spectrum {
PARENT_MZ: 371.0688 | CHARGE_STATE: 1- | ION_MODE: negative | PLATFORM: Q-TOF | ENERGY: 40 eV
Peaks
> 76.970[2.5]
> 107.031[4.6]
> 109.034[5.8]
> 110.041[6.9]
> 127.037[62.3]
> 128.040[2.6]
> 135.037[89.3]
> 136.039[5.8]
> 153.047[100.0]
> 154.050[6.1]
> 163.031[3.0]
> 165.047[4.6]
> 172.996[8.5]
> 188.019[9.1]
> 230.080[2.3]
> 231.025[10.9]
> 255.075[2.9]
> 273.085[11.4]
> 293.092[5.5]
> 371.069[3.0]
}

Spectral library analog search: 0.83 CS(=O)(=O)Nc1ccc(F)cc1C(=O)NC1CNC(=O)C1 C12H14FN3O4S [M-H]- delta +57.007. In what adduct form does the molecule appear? [M-H]-. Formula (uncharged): C16H15F3N2O3S. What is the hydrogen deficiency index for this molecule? 9. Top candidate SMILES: CS(=O)(=O)Nc1ccc(F)cc1C(=O)NCCc1cc(F)ccc1F. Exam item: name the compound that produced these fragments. N-[2-(2,5-difluorophenyl)ethyl]-5-fluoro-2-methanesulfonamidobenzamide.
